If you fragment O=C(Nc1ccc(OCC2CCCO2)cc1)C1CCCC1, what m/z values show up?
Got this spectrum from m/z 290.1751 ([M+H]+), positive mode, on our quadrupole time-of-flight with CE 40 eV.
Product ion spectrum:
strong (>30%): 69.070 [C5H9+] 110.060 [C6H8NO+] 206.118 [C12H16NO2+] 85.065 [C5H9O+] 67.054 [C5H7+] 120.081 [C8H10N+]
medium (5-30%): 94.065 [C6H8N+] 122.060 [C7H8NO+] 109.052 [C6H7NO+] 148.076 [C9H10NO+] 106.065 [C7H8N+] 108.044 [C6H6NO+] 93.057 [C6H7N+] 176.107 [C11H14NO+] 97.065 [C6H9O+] 147.068 [C9H9NO+] 134.061 [C8H8NO+] 120.044 [C7H6NO+] 92.049 [C6H6N+] 158.097 [C11H12N+]
